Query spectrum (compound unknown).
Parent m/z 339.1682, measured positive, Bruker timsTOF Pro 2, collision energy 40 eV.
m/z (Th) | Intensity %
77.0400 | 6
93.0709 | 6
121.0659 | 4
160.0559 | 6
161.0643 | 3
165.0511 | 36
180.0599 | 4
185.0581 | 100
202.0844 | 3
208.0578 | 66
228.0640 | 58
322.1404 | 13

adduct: [M+H]+
formula: C18H21F3N2O
name: rac-(1R,5R,6S)-3-[5-(trifluoromethyl)-1,2,3,4-tetrahydroisoquinoline-2-carbonyl]bicyclo[3.2.0]heptan-6-amine
smiles: NC1CC2CC(C(=O)N3CCc4c(cccc4C(F)(F)F)C3)CC12
